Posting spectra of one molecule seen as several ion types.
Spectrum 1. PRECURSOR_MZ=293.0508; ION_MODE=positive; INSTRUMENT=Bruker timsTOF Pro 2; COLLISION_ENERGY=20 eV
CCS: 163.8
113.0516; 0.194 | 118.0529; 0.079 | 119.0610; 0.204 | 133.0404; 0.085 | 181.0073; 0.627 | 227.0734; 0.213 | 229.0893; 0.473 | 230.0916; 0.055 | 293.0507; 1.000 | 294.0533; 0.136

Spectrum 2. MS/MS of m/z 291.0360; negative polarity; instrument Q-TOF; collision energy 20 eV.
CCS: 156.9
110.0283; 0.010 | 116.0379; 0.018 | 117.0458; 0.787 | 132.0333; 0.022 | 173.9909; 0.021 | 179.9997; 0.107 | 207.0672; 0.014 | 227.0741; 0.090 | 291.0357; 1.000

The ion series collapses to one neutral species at 292.0435 from 293.0508 as [M+H]+; 292.0433 from 291.0360 as [M-H]-.
Neutral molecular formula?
C12H9FN4O2S
Top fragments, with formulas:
from the [M+H]+ precursor, 181.0073 C7H5N2O2S+; 118.0529 C7H6N2+; 113.0516 C5H6FN2+
Propose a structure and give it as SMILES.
O=S(=O)(Nc1ccc(F)cn1)c1c[nH]c2ncccc12
